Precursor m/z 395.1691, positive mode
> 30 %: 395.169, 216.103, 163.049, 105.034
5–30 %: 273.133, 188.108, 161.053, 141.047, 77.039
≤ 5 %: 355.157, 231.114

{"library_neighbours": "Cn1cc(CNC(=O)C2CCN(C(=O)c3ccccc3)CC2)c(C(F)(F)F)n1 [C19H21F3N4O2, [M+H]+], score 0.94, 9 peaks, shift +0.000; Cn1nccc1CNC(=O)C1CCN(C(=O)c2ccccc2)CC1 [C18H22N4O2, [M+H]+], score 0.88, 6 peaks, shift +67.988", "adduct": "[M+H]+", "neutral_mass": "394.1617", "formula": "C19H21F3N4O2", "fragments": "216.103 C13H14NO2+; 163.049 C6H6F3N2+; 77.039 C6H5+", "diagnostic_ions": "77.039 = phenyl", "smiles": "Cn1cc(CNC(=O)C2CCCN(C(=O)c3ccccc3)C2)c(C(F)(F)F)n1", "instrument": "Bruker timsTOF Pro 2", "collision_energy": "stepped 20/40/60 eV", "ccs": "188.6"}
